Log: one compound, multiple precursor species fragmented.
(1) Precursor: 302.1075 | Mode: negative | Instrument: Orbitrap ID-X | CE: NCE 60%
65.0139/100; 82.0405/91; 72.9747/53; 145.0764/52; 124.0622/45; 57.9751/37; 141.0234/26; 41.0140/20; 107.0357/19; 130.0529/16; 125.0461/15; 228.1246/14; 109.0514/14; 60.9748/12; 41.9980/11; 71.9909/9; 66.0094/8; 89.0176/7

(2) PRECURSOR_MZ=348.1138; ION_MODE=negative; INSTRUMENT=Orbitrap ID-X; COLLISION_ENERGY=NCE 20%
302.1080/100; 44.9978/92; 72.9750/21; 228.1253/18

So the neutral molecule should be 303.1148 from 302.1075 as [M-H]-; 303.1156 from 348.1138 as [M+HCOO]-.
- Formula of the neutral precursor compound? C14H17N5OS
- Peak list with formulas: from the [M+HCOO]- precursor, 302.1080 C14H16N5OS-; 72.9750 C2HOS-
- State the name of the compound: 2-[(4,6-diaminopyrimidin-2-yl)sulfanyl]-N-(1-phenylethyl)acetamide
- Give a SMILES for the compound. CC(NC(=O)CSc1nc(N)cc(N)n1)c1ccccc1
